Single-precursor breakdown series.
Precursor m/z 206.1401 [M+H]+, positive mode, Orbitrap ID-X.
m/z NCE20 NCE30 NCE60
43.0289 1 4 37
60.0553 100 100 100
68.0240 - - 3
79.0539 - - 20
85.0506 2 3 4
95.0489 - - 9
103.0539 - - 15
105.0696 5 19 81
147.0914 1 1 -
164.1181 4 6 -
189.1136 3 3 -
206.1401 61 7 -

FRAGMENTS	105.0696 C8H9+; 103.0539 C8H7+; 79.0539 C6H7+; 60.0553 CH6N3+; 43.0289 CH3N2+
FORMULA	C10H15N5
CLASS	Organic nitrogen compounds > Organonitrogen compounds > Guanidines
SMILES	NC(N)=NC(N)=NCCc1ccccc1
NAME	Phenformin
